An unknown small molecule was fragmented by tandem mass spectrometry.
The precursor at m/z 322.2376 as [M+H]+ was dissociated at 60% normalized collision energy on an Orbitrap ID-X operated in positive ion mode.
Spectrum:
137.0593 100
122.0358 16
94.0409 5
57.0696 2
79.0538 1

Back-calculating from [M+H]+, 322.2376 - 1.0073 yields a neutral mass of 321.2303 Da.
7 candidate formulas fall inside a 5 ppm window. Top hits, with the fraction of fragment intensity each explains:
C19H31NO3 -0.2 ppm, 100%
C14H32ClN5O +2.4 ppm, 95%
C12H28FN7O2 +4.6 ppm, 19%
best_formula=C19H31NO3 ppm_error=-0.2 rdbe=5
Key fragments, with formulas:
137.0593 C8H9O2+, loss of C11H23NO
122.0358 C7H6O2+, loss of C12H26NO
94.0409 C6H6O+, loss of C13H26NO2
Pieces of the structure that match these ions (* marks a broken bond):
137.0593 *Cc1ccc(O)c(OC)c1
122.0358 *c1ccc(O)c(OC)c1
94.0409 *c1ccc(O)c(*)c1
Molecule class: Phenols
Most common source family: Solanaceae
Compound: homodihydrocapsaicin. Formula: C19H31NO3. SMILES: C(CCCCCC(=O)NCc1ccc(O)c(OC)c1)CC(C)C.
